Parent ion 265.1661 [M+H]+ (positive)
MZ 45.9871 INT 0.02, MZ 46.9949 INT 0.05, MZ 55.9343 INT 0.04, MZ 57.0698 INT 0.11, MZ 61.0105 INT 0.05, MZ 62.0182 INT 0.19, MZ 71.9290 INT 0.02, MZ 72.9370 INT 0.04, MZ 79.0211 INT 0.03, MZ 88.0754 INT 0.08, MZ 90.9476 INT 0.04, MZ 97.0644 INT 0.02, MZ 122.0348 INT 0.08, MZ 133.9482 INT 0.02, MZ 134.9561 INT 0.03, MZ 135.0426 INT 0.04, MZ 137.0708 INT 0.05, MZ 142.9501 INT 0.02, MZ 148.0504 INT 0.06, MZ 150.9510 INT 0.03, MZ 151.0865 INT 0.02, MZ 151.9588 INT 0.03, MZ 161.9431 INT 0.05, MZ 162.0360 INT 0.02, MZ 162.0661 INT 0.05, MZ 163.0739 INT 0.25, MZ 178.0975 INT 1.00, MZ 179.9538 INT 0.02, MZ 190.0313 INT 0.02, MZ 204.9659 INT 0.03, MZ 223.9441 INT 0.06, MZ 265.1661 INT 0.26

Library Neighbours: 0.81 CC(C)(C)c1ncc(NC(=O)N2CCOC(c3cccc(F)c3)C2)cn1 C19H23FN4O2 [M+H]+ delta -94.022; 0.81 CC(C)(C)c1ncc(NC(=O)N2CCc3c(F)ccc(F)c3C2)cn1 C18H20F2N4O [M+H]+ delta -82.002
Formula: C13H20N4O2
Smiles: CC(C)(C)c1ncc(NC(=O)N2CCOCC2)cn1
Instrument: Orbitrap ID-X
Collision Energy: merged NCE 20/30/60
